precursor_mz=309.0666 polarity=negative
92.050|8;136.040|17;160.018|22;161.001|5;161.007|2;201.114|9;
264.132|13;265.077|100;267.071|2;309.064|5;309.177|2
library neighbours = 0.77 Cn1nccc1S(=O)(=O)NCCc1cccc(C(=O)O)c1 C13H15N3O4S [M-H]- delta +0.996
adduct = [M-H]-
formula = C12H14N4O4S
neutral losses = CO2 (carbon dioxide) to 265.077
smiles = Cn1cnc(S(=O)(=O)NCCc2cccc(C(=O)O)n2)c1
instrument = Bruker timsTOF Pro 2
collision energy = 20 eV
ccs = 184.0
